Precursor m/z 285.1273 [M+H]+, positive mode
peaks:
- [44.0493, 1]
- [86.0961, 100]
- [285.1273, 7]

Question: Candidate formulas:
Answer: C13H20N2O3S (+2.0 ppm), C8H15F3N6O2 (-2.9 ppm), C11H25O4PS (-3.8 ppm); 16 CHNOPSFCl formulas within 5 ppm
Question: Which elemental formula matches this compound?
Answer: C13H20N2O3S
Question: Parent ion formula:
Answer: C13H21N2O3S+
Question: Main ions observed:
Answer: 86.0961 C5H12N+
Question: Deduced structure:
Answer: CCCNC(C)C(=O)Nc1c(C)csc1C(=O)OC
Question: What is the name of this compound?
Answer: Articaine
Question: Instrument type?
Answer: Orbitrap ID-X
Question: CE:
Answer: NCE 15
